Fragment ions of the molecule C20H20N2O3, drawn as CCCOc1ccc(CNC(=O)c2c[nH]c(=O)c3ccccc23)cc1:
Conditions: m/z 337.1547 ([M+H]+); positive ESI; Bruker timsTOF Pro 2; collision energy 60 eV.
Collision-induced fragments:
172.0393   50 "C10H6NO2+"; 144.0448   42 "C9H6NO+"; 128.0504   29 "C9H6N+"; 107.0495   1000 "C7H7O+"; 89.0399   64 "C7H5+"; 79.0552   28 "C6H7+"; 77.0392   125 "C6H5+"
CCS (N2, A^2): 191.0
